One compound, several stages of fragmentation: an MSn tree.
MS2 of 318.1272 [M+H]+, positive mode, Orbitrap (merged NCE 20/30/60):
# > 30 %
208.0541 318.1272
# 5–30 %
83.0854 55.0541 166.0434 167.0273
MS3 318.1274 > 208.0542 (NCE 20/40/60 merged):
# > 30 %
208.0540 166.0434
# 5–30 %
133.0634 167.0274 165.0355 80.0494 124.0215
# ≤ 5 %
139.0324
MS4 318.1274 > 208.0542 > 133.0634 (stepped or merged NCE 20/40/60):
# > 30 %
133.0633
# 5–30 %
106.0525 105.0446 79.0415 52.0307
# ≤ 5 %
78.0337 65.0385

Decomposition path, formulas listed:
C16H20N3O2S+ -(C7H10O)-> C9H10N3OS+
Provide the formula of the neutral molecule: C16H19N3O2S. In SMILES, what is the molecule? CC(=O)Nc1ccc2nc(NC(=O)C3CCCCC3)sc2c1.
